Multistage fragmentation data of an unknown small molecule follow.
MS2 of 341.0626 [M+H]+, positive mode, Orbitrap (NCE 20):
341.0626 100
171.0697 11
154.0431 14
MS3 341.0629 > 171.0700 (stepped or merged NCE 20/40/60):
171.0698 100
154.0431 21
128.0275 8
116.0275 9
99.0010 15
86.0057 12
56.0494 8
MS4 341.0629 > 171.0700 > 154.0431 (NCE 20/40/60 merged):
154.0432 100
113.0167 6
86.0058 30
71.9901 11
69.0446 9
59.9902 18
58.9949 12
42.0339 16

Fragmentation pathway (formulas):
C14H15ClFN4OS+ -(C8H4ClFO)-> C6H11N4S+ -(H3N)-> C6H8N3S+
formula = C14H14ClFN4OS
smiles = Cc1nnc(N2CC(NC(=O)Cc3c(F)cccc3Cl)C2)s1
